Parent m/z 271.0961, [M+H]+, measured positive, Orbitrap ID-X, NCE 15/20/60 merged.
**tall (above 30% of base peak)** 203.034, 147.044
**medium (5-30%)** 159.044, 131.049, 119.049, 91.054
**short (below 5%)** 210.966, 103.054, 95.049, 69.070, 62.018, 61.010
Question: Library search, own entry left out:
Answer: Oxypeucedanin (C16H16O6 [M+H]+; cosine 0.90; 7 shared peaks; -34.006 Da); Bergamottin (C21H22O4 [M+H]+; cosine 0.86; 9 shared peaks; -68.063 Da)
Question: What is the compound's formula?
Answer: C16H14O4
Question: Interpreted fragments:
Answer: 203.034 C11H7O4+; 159.044 C10H7O2+; 69.070 C5H9+
Question: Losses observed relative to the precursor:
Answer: C5H8 (isoprene (C5H8)) to 203.034
Question: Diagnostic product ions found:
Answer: 69.070 = prenyl cation
Question: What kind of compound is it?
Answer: Phenylpropanoids and polyketides > Coumarins and derivatives > Furanocoumarins
Question: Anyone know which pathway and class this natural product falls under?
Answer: Shikimates and Phenylpropanoids; Coumarins; Furocoumarins
Question: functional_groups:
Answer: benzene ring; furan; prenyl
Question: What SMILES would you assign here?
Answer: c12ccc(=O)oc1cc1occc1c2OCC=C(C)C
Question: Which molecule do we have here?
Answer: Isoimperatorin
